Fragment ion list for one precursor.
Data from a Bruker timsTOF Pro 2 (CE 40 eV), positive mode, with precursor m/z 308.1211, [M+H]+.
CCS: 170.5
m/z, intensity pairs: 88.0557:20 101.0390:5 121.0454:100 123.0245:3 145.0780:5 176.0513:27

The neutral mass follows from [M+H]+ as 308.1211 - 1.0073 = 307.1138 Da.
Searched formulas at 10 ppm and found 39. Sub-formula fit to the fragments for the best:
C16H19FNO2P +0.3 ppm, 100%
C8H15F2N9S -0.3 ppm, 100%
C15H15F2N3O2 +1.9 ppm, 100%
C18H14FN3O +5.6 ppm, 100%
C8H12F3N9O +6.9 ppm, 100%
NOTE: C15H15F2N3O2 and C8H15F2N9S tie on coverage -> reporting C15H15F2N3O2 (+1.9 ppm, RDBE 9)
Peak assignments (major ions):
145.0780 C6H10FN2O+, loss of C9H6FNO
88.0557 C4H7FN+, loss of C11H9FN2O2
Fragment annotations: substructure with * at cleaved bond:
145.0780 *CN1CC(F)CC1C(N)=O
88.0557 *C1CC(F)CN1*
Identified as n1cc(-c2cccc(F)c2)oc1CN1CC(F)CC1C(N)=O (molecular formula C15H15F2N3O2).
